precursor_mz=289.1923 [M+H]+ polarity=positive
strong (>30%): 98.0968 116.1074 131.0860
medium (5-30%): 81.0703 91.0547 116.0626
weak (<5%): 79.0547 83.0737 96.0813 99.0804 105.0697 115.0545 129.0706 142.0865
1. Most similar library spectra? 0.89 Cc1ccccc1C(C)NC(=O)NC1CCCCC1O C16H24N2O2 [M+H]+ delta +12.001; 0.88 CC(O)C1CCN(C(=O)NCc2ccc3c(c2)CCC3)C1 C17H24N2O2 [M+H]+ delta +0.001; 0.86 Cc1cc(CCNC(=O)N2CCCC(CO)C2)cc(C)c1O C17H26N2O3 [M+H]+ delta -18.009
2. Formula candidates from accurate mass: C16H29ClO2 (-2.0 ppm), C17H24N2O2 (+4.3 ppm), C12H25ClN6 (+7.3 ppm), C14H25F5 (-9.1 ppm); 13 CHNOPSFCl formulas within 10 ppm
3. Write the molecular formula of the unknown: C17H24N2O2
4. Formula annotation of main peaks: 142.0865 C7H12NO2+; 131.0860 C10H11+; 116.1074 C6H14NO+; 116.0626 C9H8+; 115.0545 C9H7+; 98.0968 C6H12N+; 91.0547 C7H7+; 81.0703 C6H9+
5. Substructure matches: alcohol, urea, benzene ring, pyrrolidine
6. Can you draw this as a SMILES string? OCC1C(C)CCN1C(=O)NCc1ccc2c(c1)CCC2
7. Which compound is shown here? N-[(2,3-dihydro-1H-inden-5-yl)methyl]-2-(hydroxymethyl)-3-methylpyrrolidine-1-carboxamide
8. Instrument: Bruker timsTOF Pro 2
9. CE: 40 eV
